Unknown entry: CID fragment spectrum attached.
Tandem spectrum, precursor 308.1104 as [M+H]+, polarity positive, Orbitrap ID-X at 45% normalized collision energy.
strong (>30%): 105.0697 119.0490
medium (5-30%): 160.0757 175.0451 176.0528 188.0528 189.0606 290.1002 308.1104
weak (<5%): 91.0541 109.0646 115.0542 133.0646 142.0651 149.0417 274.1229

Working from [M+H]+: M = 308.1104 - 1.0073 = 307.1031 Da.
Formula: C19H17NOS, +0.1 ppm, RDBE 12 (one of 20 candidates at 5 ppm).
Observed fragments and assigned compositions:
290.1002 C19H16NS+, loss of water (H2O)
189.0606 C11H11NS+, loss of C8H7O
188.0528 C11H10NS+, loss of C8H8O
176.0528 C10H10NS+, loss of C9H8O
175.0451 C10H9NS+, loss of C9H9O
119.0490 C8H7O+, loss of C11H11NS
105.0697 C8H9+, loss of C11H9NOS
Note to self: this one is Cc1ccc(C(=O)CSc2cc(C)c3ccccc3n2)cc1, C19H17NOS.
